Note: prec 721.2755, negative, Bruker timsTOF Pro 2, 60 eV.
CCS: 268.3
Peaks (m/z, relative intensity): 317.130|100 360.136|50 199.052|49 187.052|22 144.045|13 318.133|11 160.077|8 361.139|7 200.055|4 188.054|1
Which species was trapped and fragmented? [2M-H]-
Formula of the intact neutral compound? C21H19N3O3
Structure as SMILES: c1cccc2c(=O)[nH]cc(C(=O)N3CC(C(N)=O)C(c4ccccc4)C3)c12
